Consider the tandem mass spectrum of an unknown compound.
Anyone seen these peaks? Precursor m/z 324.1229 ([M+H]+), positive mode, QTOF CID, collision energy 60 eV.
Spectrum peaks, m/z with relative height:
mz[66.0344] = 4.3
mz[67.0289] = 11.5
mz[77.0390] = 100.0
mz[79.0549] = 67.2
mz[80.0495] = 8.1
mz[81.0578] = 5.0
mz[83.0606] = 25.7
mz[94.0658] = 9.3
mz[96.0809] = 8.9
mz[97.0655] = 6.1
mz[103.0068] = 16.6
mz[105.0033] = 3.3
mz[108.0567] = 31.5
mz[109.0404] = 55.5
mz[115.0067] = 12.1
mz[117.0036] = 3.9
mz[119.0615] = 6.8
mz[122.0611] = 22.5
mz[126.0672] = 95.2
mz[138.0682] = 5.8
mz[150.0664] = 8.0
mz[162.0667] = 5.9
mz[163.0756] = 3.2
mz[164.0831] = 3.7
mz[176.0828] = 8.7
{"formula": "C14H18ClN5O2", "smiles": "Cc1cc(O)nc(NC2CC(Cn3cc(Cl)cn3)CC2O)n1"}
